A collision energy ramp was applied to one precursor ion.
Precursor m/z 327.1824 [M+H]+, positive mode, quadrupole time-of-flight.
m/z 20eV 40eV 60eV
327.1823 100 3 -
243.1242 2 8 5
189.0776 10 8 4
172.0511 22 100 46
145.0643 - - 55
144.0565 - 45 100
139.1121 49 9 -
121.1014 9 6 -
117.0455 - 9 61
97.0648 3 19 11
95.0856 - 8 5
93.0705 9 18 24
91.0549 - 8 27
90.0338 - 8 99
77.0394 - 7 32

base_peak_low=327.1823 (C18H23N4O2+); base_peak_high=144.0565 (C8H6N3+)
- Fragmentation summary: 189.0776 C9H9N4O+; 172.0511 C9H6N3O+; 144.0565 C8H6N3+; 139.1121 C9H15O+; 97.0648 C6H9O+; 93.0705 C7H9+; 91.0549 C7H7+; 90.0338 C6H4N+
- Molecular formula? C18H22N4O2
- Annotation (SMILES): CC1(C)C(NC(=O)c2cccc(-n3cncn3)c2)C2CCCOC21
